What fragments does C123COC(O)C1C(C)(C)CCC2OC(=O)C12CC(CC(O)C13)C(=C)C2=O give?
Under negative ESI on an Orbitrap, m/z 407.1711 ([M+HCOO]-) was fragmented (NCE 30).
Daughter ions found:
44.998 [100.0] CHO2- | 361.165 [42.1] C20H25O6- | 257.154 [9.2] C17H21O2- | 287.165 [4.4] C18H23O3- | 313.144 [4.3] C19H21O4- | 269.154 [2.5] C18H21O2-
